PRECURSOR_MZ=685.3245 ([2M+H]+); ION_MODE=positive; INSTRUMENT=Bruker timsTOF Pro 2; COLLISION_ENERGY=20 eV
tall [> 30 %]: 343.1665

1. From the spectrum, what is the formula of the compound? C19H22N2O4
2. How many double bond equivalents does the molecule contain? 10
3. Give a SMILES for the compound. COc1cc(C)cc(C(=O)NCc2ccc(C(=O)N(C)C)cc2)c1O
